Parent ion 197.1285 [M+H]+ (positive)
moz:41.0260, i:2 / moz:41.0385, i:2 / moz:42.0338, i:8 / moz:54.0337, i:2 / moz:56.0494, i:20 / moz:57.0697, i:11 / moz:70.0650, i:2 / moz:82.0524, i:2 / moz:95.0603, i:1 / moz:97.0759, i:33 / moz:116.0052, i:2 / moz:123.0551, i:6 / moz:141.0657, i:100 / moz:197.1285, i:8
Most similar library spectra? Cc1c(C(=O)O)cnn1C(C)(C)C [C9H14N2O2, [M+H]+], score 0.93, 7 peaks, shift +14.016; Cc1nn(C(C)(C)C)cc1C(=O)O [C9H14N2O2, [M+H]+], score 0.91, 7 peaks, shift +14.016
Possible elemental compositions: C10H16N2O2 (+0.2 ppm), C5H17ClN6 (+4.6 ppm)
What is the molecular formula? C10H16N2O2
Key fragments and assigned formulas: 141.0657 C6H9N2O2+; 123.0551 C6H7N2O+; 97.0759 C5H9N2+; 57.0697 C4H9+
What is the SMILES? Cc1nn(C(C)(C)C)c(C)c1C(=O)O
Instrument: Orbitrap ID-X, MSn scans merged into one pseudo-MS2
Which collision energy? stepped or merged NCE 15/20/40/60
